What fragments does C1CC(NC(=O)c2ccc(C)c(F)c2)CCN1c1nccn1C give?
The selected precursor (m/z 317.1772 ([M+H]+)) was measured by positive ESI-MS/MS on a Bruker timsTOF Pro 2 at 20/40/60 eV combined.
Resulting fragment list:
317.1788 [100]  110.0718 [70]  137.0404 [26]  164.1187 [16]  109.0453 [15]  136.0873 [8]  83.0297 [2]
